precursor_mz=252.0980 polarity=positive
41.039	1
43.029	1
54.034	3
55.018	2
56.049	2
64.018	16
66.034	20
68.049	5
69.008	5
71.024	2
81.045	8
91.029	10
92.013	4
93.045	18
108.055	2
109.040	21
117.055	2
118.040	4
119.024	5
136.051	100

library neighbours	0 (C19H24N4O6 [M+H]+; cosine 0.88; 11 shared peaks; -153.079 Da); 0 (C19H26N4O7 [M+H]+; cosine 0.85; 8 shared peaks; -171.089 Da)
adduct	[M+H]+
formula	C11H13N3O4
fragments	136.051 C6H6N3O+, 119.024 C6H3N2O+, 118.040 C6H4N3+, 93.045 C5H5N2+, 91.029 C5H3N2+
smiles	C#Cc1cn(C2CC(O)C(CO)O2)c(=O)nc1N
name	5-Ethynyl-2'-deoxycytidine
instrument	Orbitrap ID-X, MSn scans merged into one pseudo-MS2
collision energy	merged NCE 15/20/40/60
